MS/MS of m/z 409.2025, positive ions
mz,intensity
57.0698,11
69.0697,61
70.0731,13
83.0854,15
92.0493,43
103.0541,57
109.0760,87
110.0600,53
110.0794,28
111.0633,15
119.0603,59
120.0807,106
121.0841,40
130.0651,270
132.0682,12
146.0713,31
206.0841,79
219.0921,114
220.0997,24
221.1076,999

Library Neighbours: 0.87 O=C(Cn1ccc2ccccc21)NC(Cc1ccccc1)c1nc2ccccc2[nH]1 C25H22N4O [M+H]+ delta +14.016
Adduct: [M+H]+
Candidate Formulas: C26H24N4O (+0.5 ppm), C16H33N4O4PS (-1.9 ppm), C12H30F2N6O5S (-3.5 ppm), C20H34F2O2S2 (-3.9 ppm), C13H29ClN10OS (+4.2 ppm); 55 CHNOPSFCl formulas within 5 ppm
Formula: C26H24N4O
Fragments: 221.1076 C15H13N2+; 219.0921 C15H11N2+; 130.0651 C9H8N+
Groups: amide; benzene ring; indole; imidazole
Smiles: O=C(CCn1ccc2ccccc21)NC(Cc1ccccc1)c1nc2ccccc2[nH]1
Instrument: Orbitrap ID-X
Collision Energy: NCE 60%
